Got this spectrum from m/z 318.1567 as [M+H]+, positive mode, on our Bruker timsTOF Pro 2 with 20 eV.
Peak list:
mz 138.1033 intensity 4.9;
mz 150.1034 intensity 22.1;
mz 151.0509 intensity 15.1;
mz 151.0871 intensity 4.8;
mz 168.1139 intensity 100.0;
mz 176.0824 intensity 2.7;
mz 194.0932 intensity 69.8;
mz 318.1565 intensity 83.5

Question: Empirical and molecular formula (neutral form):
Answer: C15H19N5O3
Question: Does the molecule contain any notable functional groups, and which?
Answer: methoxy; urea; pyridine; imidazole
Question: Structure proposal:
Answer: COc1ncccc1NC(=O)NC1CCOC1c1nccn1C
Question: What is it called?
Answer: 1-(2-methoxypyridin-3-yl)-3-[(2S,3S)-2-(1-methyl-1H-imidazol-2-yl)oxolan-3-yl]urea
